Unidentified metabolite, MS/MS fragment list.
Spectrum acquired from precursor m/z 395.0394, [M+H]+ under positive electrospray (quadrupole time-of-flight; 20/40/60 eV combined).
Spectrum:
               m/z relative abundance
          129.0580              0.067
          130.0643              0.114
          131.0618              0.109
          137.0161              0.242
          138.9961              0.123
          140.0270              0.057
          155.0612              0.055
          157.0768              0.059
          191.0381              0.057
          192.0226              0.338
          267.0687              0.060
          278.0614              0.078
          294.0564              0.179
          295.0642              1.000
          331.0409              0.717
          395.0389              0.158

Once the [M+H]+ adduct is accounted for, M = 395.0394 - 1.0073 = 394.0321 Da.
Formula: C18H16Cl2N2O2S, +3.0 ppm, RDBE 11 (one of 245 candidates at 10 ppm).
Fragment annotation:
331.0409 C17H13Cl2N2O+, loss of CH4OS
267.0687 C16H12ClN2+, loss of C2H5ClO2S
192.0226 C10H7ClNO+, loss of C8H10ClNOS
157.0768 C10H9N2+, loss of C8H8Cl2O2S
155.0612 C10H7N2+, loss of C8H10Cl2O2S
140.0270 C7H7ClN+, loss of C11H10ClNO2S
130.0643 C9H8N+, loss of C9H9Cl2NO2S
129.0580 C9H7N+, loss of C9H10Cl2NO2S
Substructures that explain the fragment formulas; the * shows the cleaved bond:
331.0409 *Cc1ccc(Cl)c(NCc2ncc(-c3cccc(Cl)c3)o2)c1
192.0226 *Cc1ncc(-c2cccc(Cl)c2)o1
Note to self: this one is CS(=O)Cc1ccc(Cl)c(NCc2ncc(-c3cccc(Cl)c3)o2)c1, C18H16Cl2N2O2S.
